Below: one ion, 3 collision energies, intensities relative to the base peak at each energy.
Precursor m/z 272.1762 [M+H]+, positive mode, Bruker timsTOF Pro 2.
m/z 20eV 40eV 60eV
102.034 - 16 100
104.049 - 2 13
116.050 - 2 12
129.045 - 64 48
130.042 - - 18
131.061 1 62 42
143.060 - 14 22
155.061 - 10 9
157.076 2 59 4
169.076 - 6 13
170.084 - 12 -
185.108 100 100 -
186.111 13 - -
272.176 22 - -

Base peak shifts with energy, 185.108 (C12H13N2+) first, then 102.034 (C7H4N+) at the top of the ramp.
- Top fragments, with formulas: 185.108 C12H13N2+; 170.084 C11H10N2+; 169.076 C11H9N2+; 157.076 C10H9N2+; 143.060 C9H7N2+; 131.061 C8H7N2+; 129.045 C8H5N2+; 116.050 C8H6N+
- What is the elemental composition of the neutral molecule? C16H21N3O
- Report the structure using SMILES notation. N#Cc1ccc(N2CCC(NC3CC(O)C3)CC2)cc1
